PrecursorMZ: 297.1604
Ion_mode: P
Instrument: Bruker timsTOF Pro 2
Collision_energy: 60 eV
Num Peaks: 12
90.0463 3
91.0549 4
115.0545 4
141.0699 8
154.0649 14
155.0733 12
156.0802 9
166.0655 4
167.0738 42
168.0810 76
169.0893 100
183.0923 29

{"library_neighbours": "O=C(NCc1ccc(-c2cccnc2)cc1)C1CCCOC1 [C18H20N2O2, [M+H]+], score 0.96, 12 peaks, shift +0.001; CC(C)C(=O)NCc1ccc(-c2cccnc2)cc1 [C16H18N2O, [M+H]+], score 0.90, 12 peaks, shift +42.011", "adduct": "[M+H]+", "formula": "C18H20N2O2", "fragments": "169.0893 C12H11N+, 168.0810 C12H10N+, 167.0738 C12H9N+", "diagnostic_ions": "91.0549 = benzyl/tropylium", "groups": "amide; benzene ring; pyridine", "smiles": "O=C(NCc1ccc(-c2cccnc2)cc1)C1CCOCC1", "name": "N-{[4-(pyridin-3-yl)phenyl]methyl}oxane-4-carboxamide"}
